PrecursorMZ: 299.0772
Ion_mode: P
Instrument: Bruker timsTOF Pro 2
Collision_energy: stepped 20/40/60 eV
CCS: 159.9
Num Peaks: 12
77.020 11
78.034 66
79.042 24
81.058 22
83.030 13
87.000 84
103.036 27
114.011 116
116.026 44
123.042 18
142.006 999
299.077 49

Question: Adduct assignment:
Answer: [M+H]+
Question: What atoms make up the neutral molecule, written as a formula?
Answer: C11H14ClF3N2O2
Question: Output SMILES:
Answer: C(CC)(NC(=O)c1cc(Cl)cn1C)C(O)C(F)(F)F
